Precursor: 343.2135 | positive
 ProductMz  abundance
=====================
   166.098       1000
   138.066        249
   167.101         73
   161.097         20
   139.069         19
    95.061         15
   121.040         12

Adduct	[M+H]+
Candidate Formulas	C19H26N4O2 (+1.9 ppm), C17H31N2O3P (-2.9 ppm), C19H34OS2 (+3.3 ppm), C14H27ClN8 (+4.4 ppm), C13H31ClN4O4 (+8.3 ppm); 35 CHNOPSFCl formulas within 10 ppm
Formula	C19H26N4O2
Rdbe	9
Smiles	CCn1nc(C)c(NC(=O)N2CCC(c3ccc(OC)cc3)C2)c1C
Instrument	Bruker timsTOF Pro 2
Collision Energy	40 eV
Ccs	195.4
